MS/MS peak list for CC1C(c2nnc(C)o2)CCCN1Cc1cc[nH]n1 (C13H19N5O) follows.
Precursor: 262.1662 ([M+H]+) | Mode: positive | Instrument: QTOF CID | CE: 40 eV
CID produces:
182.1294	0.03 = C9H16N3O+
165.1034	0.04 = C9H13N2O+
140.1190	0.06 = C7H14N3+
139.0876	1.00 = C7H11N2O+
138.1033	0.06 = C7H12N3+
123.0929	0.03 = C7H11N2+
97.0765	0.02 = C5H9N2+
81.0454	0.34 = C4H5N2+
